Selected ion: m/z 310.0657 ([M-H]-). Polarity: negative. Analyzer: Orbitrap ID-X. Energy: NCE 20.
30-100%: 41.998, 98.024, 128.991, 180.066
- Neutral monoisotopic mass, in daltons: 311.0724
- Possible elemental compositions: C8H15ClFN7OS (-0.5 ppm), C16H10F5N (-1.2 ppm), C15H15ClFNO3 (+1.7 ppm), C14H15FNO4P (+2.3 ppm); 29 CHNOPSFCl formulas within 5 ppm
- Empirical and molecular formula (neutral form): C15H15ClFNO3
- Any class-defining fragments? 41.998 = cyanate
- Give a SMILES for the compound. CC(O)(CNC(=O)c1c(F)cccc1Cl)Cc1ccco1
